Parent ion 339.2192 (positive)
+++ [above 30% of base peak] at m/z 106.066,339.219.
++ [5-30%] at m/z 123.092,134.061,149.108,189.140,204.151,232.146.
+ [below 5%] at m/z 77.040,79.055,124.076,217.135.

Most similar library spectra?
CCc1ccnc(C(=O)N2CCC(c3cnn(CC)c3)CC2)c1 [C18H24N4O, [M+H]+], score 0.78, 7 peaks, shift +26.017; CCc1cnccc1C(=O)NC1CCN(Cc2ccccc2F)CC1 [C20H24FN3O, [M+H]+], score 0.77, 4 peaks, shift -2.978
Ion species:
[M+H]+
Determine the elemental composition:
C20H26N4O
Determine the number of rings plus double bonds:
10
Suggested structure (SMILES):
Cc1cnc(C(=O)N2CCC(c3ncc4n3CCCC4)CC2)cc1C
Instrument:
Bruker timsTOF Pro 2
Collision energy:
40 eV
CCS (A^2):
183.3
